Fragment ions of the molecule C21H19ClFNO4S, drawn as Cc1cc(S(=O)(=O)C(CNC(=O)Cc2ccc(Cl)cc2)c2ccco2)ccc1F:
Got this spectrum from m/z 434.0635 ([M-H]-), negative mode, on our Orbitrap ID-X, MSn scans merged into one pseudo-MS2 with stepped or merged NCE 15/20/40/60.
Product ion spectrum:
```text
(41.998 13) CNO-
(63.962 5) O2S-
(109.046 46) C7H6F-
(125.016 3) C7H6Cl-
(168.021 4) C8H7ClNO-
(173.008 100) C7H6FO2S-
(253.033 13)
```
